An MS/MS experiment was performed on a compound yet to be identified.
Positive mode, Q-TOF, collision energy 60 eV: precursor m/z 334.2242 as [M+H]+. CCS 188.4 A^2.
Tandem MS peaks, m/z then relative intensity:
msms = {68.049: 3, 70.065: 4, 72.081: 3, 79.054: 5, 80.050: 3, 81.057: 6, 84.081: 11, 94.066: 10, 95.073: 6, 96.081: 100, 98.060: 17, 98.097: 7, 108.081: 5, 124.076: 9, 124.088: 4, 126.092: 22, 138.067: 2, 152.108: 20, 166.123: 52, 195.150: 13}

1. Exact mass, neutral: 333.2165
2. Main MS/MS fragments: 195.150 C11H19N2O+, 166.123 C10H16NO+, 152.108 C9H14NO+, 126.092 C7H12NO+, 98.060 C5H8NO+, 96.081 C6H10N+, 94.066 C6H8N+, 84.081 C5H10N+
3. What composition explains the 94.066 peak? C6H8N+
4. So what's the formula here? C17H27N5O2
5. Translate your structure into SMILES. Cc1cc(NC(=O)CN2CCC(C(=O)N3CCCC3)CC2)n(C)n1
6. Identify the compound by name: N-(1,3-dimethyl-1H-pyrazol-5-yl)-2-[4-(pyrrolidine-1-carbonyl)piperidin-1-yl]acetamide
